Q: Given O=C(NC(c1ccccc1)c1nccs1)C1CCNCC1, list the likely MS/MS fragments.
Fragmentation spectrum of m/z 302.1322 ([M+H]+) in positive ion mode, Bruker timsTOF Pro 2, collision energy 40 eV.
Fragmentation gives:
TALL: 174.0377. MEDIUM: 84.0814	112.0762	173.0302. SHORT: 94.0661	130.0654.
CCS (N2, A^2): 174.5
